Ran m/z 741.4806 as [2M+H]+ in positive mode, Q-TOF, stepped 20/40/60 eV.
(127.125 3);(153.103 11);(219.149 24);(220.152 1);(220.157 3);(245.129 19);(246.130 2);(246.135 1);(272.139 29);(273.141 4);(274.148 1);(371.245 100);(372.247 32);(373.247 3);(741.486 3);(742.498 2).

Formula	C21H30N4O2
Smiles	CC1CCCCN1C(=O)c1ccc(NC(=O)N2CC3CCNCC3C2)cc1
